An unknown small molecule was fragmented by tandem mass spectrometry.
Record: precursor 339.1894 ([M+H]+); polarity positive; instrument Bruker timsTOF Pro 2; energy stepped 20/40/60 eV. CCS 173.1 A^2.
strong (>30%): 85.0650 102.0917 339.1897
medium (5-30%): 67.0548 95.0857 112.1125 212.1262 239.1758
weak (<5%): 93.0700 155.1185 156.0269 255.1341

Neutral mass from [M+H]+: 339.1894 - 1.0073 = 338.1821 Da.
formula_candidates=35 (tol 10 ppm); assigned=C15H25F3N2O3; error=+1.2 ppm; rdbe=3
Explained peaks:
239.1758 C13H23N2O2+, loss of C2H3F3O
212.1262 C9H17F3NO+, loss of C6H9NO2
112.1125 C7H14N+, loss of C8H12F3NO3
102.0917 C5H12NO+, loss of C10H14F3NO2
95.0857 C7H11+, loss of C8H15F3N2O3
85.0650 C5H9O+, loss of C10H17F3N2O2
67.0548 C5H7+, loss of C10H19F3N2O3
Possible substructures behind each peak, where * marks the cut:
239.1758 *C1CCCCC1CNC(=O)NC1(C)CCOC1
212.1262 *NCC1CCCCC1OCC(F)(F)F
112.1125 *NCC1CCCCC1*
102.0917 *NC1(C)CCOC1
Result: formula C15H25F3N2O3, SMILES CC1(NC(=O)NCC2CCCCC2OCC(F)(F)F)CCOC1
Other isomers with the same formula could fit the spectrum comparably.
